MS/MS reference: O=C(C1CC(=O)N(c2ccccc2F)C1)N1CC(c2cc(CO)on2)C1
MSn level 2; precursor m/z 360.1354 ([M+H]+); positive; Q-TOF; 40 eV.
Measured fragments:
178.066 78 C10H9FNO+
155.082 103
138.055 36 C7H8NO2+
126.056 45
124.056 999 C7H7FN+
112.040 33 C5H6NO2+
84.045 48 C4H6NO+
77.039 55 C6H5+
Ion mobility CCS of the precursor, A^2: 181.1
